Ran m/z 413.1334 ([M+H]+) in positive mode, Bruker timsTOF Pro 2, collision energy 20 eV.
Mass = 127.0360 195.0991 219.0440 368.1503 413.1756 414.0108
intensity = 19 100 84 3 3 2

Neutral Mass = 412.1268
Candidate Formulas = C22H18F6O (-0.1 ppm), C30H17FO (-0.5 ppm), C19H22F2N2O4S (-1.7 ppm); 205 CHNOPSFCl formulas within 10 ppm
Formula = C19H22F2N2O4S
Fragments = 195.0991 C12H13F2+; 127.0360 C7H5F2+
Smiles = CN(C)S(=O)(=O)c1ccc(C(=O)NC2(c3ccc(F)cc3F)CCCCC2)o1
